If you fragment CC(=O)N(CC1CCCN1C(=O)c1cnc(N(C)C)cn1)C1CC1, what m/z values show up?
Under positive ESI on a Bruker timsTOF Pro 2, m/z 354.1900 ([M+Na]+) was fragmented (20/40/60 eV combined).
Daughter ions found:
354.191|999 (C17H25N5NaO2+)
132.056|374 (C7H6N3+)
160.051|314 (C8H6N3O+)
229.077|169
181.097|80 (C9H13N2O2+)
177.077|55 (C8H9N4O+)
160.088|47 (C9H10N3+)
110.035|43
Collision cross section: 185.1
